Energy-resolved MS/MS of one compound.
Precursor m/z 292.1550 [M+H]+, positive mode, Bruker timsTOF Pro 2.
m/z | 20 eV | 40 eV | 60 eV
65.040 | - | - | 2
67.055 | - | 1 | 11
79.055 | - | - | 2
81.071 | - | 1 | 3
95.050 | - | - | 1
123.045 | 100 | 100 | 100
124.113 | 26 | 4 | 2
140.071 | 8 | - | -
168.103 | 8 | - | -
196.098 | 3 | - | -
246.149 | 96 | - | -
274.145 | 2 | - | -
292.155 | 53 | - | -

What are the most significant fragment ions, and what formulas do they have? 246.149 C15H20NO2+, 124.113 C8H14N+, 123.045 C7H7O2+, 67.055 C5H7+. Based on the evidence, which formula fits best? C16H21NO4. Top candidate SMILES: Cc1cc(C(=O)N2C(C(=O)O)CC3CCCCC32)oc1C.
